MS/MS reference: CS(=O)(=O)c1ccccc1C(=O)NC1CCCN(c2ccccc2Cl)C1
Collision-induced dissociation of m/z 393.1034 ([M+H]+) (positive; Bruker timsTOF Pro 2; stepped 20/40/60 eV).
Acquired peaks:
INTENSE (30-100%): 393.1039	194.0735	183.0115. MODERATE (5-30%): 266.0849	182.0274	166.0421	152.0266	140.0265	138.0109. FAINT (0-5%): 159.1043	158.0968	151.9930	144.0813	130.0656	118.0655	111.0000.
CCS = 184.7
